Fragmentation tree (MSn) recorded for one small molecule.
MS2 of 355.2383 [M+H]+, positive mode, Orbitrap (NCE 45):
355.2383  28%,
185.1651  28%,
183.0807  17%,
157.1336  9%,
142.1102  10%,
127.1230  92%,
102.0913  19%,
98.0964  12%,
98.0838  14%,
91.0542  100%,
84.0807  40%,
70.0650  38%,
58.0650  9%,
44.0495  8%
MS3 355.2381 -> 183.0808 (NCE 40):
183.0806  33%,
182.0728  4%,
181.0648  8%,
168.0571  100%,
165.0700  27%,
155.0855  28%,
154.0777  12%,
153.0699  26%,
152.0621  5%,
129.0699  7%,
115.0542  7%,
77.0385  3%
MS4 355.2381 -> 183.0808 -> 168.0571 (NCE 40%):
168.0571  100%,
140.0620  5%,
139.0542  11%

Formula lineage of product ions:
C22H31N2O2+ -(C9H20N2O)-> C13H11O+ -(CH3)-> C12H8O+
Formula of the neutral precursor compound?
C22H30N2O2
Which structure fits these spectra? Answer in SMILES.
OCCCN1CCN(CCCOc2ccccc2-c2ccccc2)CC1
